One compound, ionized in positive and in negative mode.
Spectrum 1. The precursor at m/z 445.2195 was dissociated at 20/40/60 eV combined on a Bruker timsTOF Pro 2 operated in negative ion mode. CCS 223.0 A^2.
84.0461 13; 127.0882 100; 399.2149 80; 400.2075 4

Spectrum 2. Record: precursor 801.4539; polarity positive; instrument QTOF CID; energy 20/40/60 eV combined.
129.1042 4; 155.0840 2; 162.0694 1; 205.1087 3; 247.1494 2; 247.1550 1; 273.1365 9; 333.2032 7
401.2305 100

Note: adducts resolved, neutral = 400.2213 from 445.2195 as [M+HCOO]-; 400.2233 from 801.4539 as [2M+H]+.
What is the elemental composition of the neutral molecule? C20H28N6O3. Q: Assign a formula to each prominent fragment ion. from the [M+HCOO]- precursor, 399.2149 C20H27N6O3-; 127.0882 C6H11N2O-; 84.0461 C4H6NO-. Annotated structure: CC1CN(C(=O)Nc2ccc(N3CCN(C(=O)C4CC4)CC3)nc2)CC1C(N)=O.
